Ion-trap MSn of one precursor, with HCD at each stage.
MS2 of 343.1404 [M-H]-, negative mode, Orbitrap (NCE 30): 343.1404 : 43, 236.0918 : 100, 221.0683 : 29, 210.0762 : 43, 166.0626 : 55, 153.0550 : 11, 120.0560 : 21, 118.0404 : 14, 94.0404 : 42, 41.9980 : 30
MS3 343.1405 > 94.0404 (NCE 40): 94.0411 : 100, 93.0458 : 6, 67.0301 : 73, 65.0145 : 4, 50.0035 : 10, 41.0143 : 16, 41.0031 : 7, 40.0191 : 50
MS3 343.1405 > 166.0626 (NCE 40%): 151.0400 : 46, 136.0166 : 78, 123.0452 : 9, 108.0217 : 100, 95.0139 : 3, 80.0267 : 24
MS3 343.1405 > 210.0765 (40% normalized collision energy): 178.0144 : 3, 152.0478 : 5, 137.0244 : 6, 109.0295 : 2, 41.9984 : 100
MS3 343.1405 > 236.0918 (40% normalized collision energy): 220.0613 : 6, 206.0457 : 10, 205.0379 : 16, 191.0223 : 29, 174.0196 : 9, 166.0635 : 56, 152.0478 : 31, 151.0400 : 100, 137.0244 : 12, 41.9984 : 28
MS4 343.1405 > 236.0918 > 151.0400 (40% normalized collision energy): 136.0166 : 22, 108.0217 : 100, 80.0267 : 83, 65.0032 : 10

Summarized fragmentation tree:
C17H19N4O4- -(C13H15NO4)-> C4H4N3-
C17H19N4O4- -(C7H7N3)-> C10H12NO4-
C17H19N4O4- -(C5H5N3)-> C12H14NO4- -(C4H7NO)-> C8H7O3-
Which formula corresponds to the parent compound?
C17H20N4O4
Elucidated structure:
COc1cc(C(=O)NC2CN(c3cnccn3)C2)cc(OC)c1OC
What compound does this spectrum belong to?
3,4,5-trimethoxy-N-[1-(pyrazin-2-yl)azetidin-3-yl]benzamide
